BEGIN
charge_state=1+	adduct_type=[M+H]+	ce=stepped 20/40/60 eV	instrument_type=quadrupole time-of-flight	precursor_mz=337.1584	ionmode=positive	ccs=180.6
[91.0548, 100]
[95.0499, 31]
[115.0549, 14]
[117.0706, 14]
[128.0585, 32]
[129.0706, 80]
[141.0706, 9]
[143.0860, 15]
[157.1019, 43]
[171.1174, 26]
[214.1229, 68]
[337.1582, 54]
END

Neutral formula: C17H24N2O3S
What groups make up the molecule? sulfone; urea; benzene ring; pyrrolidine
Suggested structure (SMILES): CS(=O)(=O)CCNC(=O)N1CC(c2ccccc2)C2(CCC2)C1
Best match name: N-(2-methanesulfonylethyl)-8-phenyl-6-azaspiro[3.4]octane-6-carboxamide
